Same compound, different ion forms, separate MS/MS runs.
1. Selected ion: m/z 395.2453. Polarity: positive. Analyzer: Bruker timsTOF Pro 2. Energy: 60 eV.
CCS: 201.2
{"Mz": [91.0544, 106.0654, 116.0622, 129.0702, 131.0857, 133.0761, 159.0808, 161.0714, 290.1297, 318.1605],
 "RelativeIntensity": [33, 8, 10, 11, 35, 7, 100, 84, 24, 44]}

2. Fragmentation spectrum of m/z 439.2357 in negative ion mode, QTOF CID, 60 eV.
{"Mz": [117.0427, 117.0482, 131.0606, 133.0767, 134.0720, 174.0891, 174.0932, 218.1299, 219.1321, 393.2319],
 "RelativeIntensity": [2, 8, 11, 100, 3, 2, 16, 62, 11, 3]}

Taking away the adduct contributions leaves 394.2380 from 395.2453 as [M+H]+, 394.2375 from 439.2357 as [M+HCOO]-.
Formula	C23H30N4O2
Fragments	from the [M+HCOO]- precursor, 393.2319 C23H29N4O2-; 218.1299 C12H16N3O-; 174.0932 C11H12NO-; 133.0767 C8H9N2-; 131.0606 C8H7N2-
Smiles	N(CC1CCn2ncc(C(=O)NC(C)C)c2C1)C(=O)c1ccc2c(c1)CCCC2
